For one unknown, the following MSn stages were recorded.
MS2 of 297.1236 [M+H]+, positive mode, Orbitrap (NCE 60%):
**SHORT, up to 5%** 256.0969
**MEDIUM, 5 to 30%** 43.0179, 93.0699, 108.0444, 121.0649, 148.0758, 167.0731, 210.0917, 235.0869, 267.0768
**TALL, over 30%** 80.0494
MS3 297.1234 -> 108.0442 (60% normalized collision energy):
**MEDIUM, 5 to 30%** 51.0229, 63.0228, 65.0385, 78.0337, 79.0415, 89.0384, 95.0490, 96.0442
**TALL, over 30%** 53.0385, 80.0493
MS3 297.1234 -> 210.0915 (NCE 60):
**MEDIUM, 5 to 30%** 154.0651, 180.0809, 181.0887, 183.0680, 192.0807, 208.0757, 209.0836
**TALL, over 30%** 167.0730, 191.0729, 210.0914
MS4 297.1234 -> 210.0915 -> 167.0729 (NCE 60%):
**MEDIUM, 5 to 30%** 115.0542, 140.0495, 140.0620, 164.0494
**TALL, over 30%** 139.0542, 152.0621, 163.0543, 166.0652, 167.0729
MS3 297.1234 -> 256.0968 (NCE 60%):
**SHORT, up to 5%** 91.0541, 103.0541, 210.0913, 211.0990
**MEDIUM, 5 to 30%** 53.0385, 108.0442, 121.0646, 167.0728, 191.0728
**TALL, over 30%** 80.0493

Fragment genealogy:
C17H17N2O3+ -(C11H11NO2)-> C6H6NO+
C17H17N2O3+ -(C2H3N)-> C15H14NO3+
formula	C17H16N2O3
class	Phenols / 1-hydroxy-4-unsubstituted benzenoids
name	OXFBD04
smiles	Cc1noc(C)c1-c1cc(O)cc(C(O)c2cccnc2)c1
